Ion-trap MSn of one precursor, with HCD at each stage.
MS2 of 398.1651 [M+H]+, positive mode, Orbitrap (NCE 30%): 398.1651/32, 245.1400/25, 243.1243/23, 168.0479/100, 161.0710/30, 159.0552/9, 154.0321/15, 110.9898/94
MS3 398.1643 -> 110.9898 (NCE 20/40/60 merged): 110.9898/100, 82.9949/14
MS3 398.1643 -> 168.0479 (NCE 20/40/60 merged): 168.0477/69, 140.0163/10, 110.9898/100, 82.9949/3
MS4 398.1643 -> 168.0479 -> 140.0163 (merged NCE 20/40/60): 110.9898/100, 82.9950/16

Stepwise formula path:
C20H24N5O2S+ -(C15H21N5O)-> C5H3OS+
C20H24N5O2S+ -(C12H14N4O)-> C8H10NOS+ -(C2H4)-> C6H6NOS+
formula	C20H23N5O2S
name	1-[3-(3-PROPYL-1,2,4-OXADIAZOL-5-YL)PYRIDIN-2-YL]-4-(THIOPHENE-2-CARBONYL)-1,4-DIAZEPANE
smiles	CCCc1noc(-c2cccnc2N2CCCN(C(=O)c3cccs3)CC2)n1
